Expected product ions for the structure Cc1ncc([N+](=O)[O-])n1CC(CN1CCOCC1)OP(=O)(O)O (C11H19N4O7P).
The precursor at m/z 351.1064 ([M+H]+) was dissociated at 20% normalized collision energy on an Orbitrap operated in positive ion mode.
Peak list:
DOMINANT at m/z 224.068 [C7H15NO5P+].
INTERMEDIATE at m/z 100.076 [C5H10NO+], 126.091 [C7H12NO+], 351.106 [C11H20N4O7P+].
MINOR at m/z 98.060 [C5H8NO+], 140.070 [C7H10NO2+], 253.129 [C11H17N4O3+], 271.140 [C11H19N4O4+].
